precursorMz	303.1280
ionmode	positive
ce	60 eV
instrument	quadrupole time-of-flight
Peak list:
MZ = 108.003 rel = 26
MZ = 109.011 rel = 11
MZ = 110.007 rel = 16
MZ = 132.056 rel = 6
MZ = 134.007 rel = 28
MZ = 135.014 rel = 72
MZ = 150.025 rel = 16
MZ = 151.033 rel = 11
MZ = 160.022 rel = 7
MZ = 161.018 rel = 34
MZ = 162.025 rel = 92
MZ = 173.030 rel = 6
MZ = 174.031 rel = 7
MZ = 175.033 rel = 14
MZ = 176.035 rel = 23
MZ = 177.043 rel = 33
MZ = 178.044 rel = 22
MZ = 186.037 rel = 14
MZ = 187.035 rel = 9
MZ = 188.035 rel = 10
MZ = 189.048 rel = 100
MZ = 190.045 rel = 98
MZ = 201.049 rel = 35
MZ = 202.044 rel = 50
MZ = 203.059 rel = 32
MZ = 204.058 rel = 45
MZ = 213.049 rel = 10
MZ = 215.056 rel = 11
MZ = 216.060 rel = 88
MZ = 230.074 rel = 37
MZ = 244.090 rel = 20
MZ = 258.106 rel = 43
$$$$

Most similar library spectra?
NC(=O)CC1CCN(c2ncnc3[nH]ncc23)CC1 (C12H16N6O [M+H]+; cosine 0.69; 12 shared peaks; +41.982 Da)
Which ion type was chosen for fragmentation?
[M+H]+
Which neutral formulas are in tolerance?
C16H24Cl2O (+1.0 ppm), C15H18N4OS (+2.0 ppm), C20H15FN2 (-4.0 ppm), C10H24FN2O3PS (-7.3 ppm), C9H23ClN4O3S (+9.2 ppm); 40 CHNOPSFCl formulas within 10 ppm
So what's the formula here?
C15H18N4OS
Which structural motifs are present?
amide, piperidine, thiophene, pyrimidine
Report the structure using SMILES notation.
CC1CCN(c2cc(-c3cccs3)ncn2)C(C(N)=O)C1
